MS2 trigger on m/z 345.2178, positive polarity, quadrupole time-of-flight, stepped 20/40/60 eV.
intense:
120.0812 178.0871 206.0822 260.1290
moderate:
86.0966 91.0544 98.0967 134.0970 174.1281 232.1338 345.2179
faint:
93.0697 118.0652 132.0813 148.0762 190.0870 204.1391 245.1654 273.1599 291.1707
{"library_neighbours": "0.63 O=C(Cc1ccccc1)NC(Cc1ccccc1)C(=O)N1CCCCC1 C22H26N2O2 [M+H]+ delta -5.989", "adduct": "[M+H]+", "formula": "C20H28N2O3", "fragments": "260.1290 C15H18NO3+, 232.1338 C14H18NO2+, 206.0822 C11H12NO3+, 178.0871 C10H12NO2+, 120.0812 C8H10N+", "smiles": "C1CCN(C(=O)CN(C(=O)COCC2CC2)c2ccc(C)cc2)CC1", "name": "2-(cyclopropylmethoxy)-N-(4-methylphenyl)-N-[2-oxo-2-(piperidin-1-yl)ethyl]acetamide"}
